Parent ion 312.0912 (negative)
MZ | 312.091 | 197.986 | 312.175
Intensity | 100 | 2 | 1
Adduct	[M-H]-
Neutral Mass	313.0984
Formula	C14H19NO5S
Smiles	COc1ccc(S(=O)(=O)NC(=O)C(C)OCC2CC2)cc1
Instrument	Orbitrap ID-X
Collision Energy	20% (normalized)
